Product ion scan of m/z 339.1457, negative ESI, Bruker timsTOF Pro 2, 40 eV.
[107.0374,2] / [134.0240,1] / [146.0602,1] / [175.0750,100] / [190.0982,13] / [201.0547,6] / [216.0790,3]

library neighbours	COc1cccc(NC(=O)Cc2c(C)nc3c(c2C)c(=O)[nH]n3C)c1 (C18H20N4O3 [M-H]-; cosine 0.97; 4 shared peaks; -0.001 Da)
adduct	[M-H]-
candidate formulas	C18H20N4O3 (-1.7 ppm), C11H26ClN6O2P (-4.0 ppm), C12H26Cl2N6O (-4.5 ppm), C18H25FO3S (+6.3 ppm), C10H21FN6O6 (+6.8 ppm); 51 CHNOPSFCl formulas within 10 ppm
formula	C18H20N4O3
smiles	COc1ccccc1NC(=O)Cc1c(C)nc2c(c1C)c(=O)[nH]n2C
name	N-(2-methoxyphenyl)-2-{1,4,6-trimethyl-3-oxo-1H,2H,3H-pyrazolo[3,4-b]pyridin-5-yl}acetamide
